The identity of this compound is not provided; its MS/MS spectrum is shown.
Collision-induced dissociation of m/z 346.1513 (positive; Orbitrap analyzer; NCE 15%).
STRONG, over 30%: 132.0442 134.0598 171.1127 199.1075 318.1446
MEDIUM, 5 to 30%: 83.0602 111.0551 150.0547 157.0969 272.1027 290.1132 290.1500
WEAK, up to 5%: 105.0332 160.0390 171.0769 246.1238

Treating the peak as [M+H]+ leaves a neutral of 346.1513 - 1.0073 = 345.1440 Da.
30 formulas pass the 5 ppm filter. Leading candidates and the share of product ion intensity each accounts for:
C16H19N5O4 +0.9 ppm, 100%
C13H20FN5O5 -2.4 ppm, 94%
C11H20ClN9O2 +3.4 ppm, 98%
C10H20N9O3P +3.9 ppm, 100%
Tied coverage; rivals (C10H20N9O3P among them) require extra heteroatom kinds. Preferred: C16H19N5O4, +0.9 ppm, RDBE 10.
Interpretation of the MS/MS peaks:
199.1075 C9H15N2O3+, loss of C7H5N3O
171.1127 C8H15N2O2+, loss of C8H5N3O2
157.0969 C7H13N2O2+, loss of C9H7N3O2
111.0551 C5H7N2O+, loss of C11H13N3O3
83.0602 C4H7N2+, loss of C12H13N3O4
Annotation: C1CN(C(=O)OCC)CCN1C(=O)Cn1nnc2ccccc2c1=O, C16H19N5O4
